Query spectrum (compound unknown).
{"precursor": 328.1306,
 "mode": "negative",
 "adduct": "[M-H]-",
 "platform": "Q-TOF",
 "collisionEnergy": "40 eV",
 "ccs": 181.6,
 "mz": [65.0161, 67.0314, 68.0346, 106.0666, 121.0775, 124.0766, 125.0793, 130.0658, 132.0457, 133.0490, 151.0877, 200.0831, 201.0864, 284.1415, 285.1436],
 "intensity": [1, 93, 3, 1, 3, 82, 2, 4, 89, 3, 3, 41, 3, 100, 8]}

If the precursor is [M-H]-, then M = 328.1306 + 1.0073 = 329.1379 Da.
Accurate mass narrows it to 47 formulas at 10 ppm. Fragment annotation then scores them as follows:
C17H19N3O4 +1.0 ppm, 97%
C10H19N9O2S -1.1 ppm, 97%
C11H20N7O3P +4.1 ppm, 97%
C10H16FN9O3 +5.7 ppm, 97%
Parsimony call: C17H19N3O4 (+1.0 ppm, RDBE 10) beats C10H19N9O2S, which covers the fragments equally but needs more heteroatom kinds.
MS2 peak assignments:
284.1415 C16H18N3O2-, loss of carbon dioxide (CO2)
200.0831 C11H10N3O-, loss of C6H8O3
151.0877 C8H11N2O-, loss of C9H7NO3
132.0457 C8H6NO-, loss of C9H12N2O3
124.0766 C7H10NO-, loss of C10H8N2O3
67.0314 C3H3N2-, loss of C14H15NO4
Verdict: n1c(C(=O)Nc2cccc(CC(=O)O)c2)ccn1C1CCOCC1 (formula C17H19N3O4).
